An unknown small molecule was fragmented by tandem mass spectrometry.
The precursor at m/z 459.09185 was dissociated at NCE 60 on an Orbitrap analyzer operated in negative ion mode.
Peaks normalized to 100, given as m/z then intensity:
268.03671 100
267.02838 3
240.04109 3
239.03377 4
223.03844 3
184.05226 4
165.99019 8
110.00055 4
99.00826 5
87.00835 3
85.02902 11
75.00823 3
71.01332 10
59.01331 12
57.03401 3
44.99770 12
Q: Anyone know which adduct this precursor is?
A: [M-H]-
Q: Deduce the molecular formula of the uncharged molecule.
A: C22H20O11
Q: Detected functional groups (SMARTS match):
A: carboxylic acid; phenol; alcohol; methoxy; glycoside; benzene ring
Q: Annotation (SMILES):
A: c1(-c2cc(=O)c3c(O)c(OC)c(OC4OC(C(=O)O)C(O)C(O)C4O)cc3o2)ccccc1
Q: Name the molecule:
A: oroxylin A glucuronide
Q: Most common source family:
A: Lamiaceae
